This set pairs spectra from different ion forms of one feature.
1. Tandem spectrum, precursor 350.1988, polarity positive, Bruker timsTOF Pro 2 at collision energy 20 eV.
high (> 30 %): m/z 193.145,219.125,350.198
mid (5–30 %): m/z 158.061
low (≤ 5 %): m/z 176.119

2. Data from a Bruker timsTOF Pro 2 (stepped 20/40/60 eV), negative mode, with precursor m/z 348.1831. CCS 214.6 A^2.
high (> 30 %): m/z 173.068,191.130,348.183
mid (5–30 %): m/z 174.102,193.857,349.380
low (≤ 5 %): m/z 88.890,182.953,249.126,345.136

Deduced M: 349.1915 from 350.1988 as [M+H]+; 349.1904 from 348.1831 as [M-H]-.
Formula: C20H23N5O. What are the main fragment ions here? from the [M+H]+ precursor, 219.125 C11H15N4O+; 193.145 C10H17N4+; 158.061 C10H8NO+. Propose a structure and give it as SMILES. Cc1ccc2cc(C(=O)N3CCC(c4n[nH]c(C5CC5)n4)CC3)[nH]c2c1. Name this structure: 2-[4-(5-cyclopropyl-1H-1,2,4-triazol-3-yl)piperidine-1-carbonyl]-6-methyl-1H-indole.
